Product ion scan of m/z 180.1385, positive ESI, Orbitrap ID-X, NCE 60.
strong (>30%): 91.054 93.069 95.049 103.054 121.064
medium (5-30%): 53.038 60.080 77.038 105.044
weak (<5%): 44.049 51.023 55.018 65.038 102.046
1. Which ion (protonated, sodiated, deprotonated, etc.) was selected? [M]+
2. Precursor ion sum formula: C11H18NO+
3. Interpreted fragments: 121.064 C8H9O+, 103.054 C8H7+, 91.054 C7H7+
4. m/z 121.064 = C8H9O+
5. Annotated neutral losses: C3H9N (trimethylamine) to 121.064
6. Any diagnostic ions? 91.054 = benzyl/tropylium; 77.038 = phenyl; 60.080 = protonated trimethylamine
7. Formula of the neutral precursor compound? C11H18NO+
8. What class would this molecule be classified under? Benzene and substituted derivatives
9. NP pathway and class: Alkaloids; Tyrosine alkaloids; Phenylethylamines
10. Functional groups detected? phenol, quaternary ammonium, benzene ring
11. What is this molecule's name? Candicine
12. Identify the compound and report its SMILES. C(C[N+](C)(C)C)c1ccc(O)cc1
